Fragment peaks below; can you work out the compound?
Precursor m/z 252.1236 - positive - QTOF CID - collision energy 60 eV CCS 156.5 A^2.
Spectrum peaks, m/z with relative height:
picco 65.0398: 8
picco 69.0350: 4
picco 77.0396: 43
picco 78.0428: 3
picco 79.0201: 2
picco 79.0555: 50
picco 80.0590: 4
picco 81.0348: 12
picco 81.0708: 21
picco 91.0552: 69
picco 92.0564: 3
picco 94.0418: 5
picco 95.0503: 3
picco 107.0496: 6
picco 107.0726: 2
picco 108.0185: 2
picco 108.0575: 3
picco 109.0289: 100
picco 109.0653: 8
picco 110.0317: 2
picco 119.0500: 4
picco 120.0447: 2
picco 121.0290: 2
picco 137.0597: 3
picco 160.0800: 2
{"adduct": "[M+H]+", "formula": "C13H17NO4", "name": "(1s,3s)-3-[3-(propan-2-yl)furan-2-amido]cyclobutane-1-carboxylic acid", "smiles": "CC(C)c1ccoc1C(=O)NC1CC(C(=O)O)C1"}
